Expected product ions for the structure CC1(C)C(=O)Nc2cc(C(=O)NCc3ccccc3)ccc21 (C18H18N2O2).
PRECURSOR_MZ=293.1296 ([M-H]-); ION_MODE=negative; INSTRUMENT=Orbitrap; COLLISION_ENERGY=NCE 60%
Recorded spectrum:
data <- data.frame(mass_to_charge = c(41.9981, 130.0659, 143.0374, 144.0451, 145.0529, 146.0607, 159.0559, 159.0688, 160.0765, 162.0556, 185.0716, 187.0509, 277.0983, 278.1061, 293.1300),
  rel_int = c(43, 4, 4, 35, 8, 5, 6, 13, 5, 6, 3, 11, 100, 32, 3))
